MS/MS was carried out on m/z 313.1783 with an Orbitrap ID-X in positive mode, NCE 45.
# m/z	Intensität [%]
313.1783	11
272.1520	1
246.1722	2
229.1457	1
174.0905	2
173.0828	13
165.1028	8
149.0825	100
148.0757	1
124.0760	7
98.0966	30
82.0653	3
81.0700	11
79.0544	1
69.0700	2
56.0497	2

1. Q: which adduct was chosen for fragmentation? [M+H]+
2. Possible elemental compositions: C15H24F4O2 (-0.7 ppm), C18H23F3O (+3.0 ppm), C16H20N6O (+3.7 ppm), C12H25FN2O6 (+4.4 ppm); 15 CHNOPSFCl formulas within 5 ppm
3. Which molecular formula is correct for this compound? C16H20N6O
4. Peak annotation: 173.0828 C9H9N4+, 165.1028 C9H13N2O+, 149.0825 C7H9N4+, 124.0760 C7H10NO+, 98.0966 C6H12N+, 82.0653 C5H8N+, 81.0700 C6H9+
5. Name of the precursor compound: Tofacitinib
6. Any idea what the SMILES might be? CC1CCN(C(=O)CC#N)CC1N(C)c1ncnc2[nH]ccc12
